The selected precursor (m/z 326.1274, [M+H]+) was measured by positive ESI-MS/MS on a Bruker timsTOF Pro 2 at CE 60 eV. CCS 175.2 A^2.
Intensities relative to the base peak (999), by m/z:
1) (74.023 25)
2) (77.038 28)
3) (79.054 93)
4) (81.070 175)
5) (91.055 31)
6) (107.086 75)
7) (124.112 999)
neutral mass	325.1193
precursor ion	C15H21ClN3O3+
fragments	124.112 C8H14N+, 107.086 C8H11+, 91.055 C7H7+, 81.070 C6H9+, 79.054 C6H7+
formula	C15H20ClN3O3
rdbe	7
groups	carboxylic acid, amide, pyrrolidine, pyrazole, aryl chloride
smiles	O=C(O)C1CC2CCCCC2N1C(=O)CCn1cc(Cl)cn1
